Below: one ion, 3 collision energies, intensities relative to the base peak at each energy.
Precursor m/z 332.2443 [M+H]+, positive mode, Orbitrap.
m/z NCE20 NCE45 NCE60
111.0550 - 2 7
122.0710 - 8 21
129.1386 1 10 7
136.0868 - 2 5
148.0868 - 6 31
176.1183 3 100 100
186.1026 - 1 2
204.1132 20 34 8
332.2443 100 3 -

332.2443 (C18H30N5O+) is most intense at low collision energy but is overtaken by 176.1183 (C10H14N3+) at high collision energy.
- Annotate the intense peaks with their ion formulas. 204.1132 C11H14N3O+; 176.1183 C10H14N3+; 148.0868 C8H10N3+; 122.0710 C6H8N3+
- Formula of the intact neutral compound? C18H29N5O
- What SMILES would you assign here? CCCN1CCN(C(=O)C2CCCN(c3nccc(C)n3)C2)CC1
- Title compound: 4-METHYL-2-[3-(4-PROPYLPIPERAZINE-1-CARBONYL)PIPERIDIN-1-YL]PYRIMIDINE
